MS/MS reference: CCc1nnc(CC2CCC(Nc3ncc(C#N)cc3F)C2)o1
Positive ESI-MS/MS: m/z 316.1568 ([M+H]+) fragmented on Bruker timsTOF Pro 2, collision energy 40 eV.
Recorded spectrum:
mz,intensity,formula
67.054,43,C5H7+
71.061,40,C3H7N2+
79.054,33,C6H7+
81.070,57,C6H9+
99.055,32,C4H7N2O+
113.071,999,C5H9N2O+
125.071,35,C6H9N2O+
137.107,26,C8H13N2+
138.046,219,C6H5FN3+
161.096,27,
179.118,580,C10H15N2O+
Ion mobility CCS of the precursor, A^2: 174.7
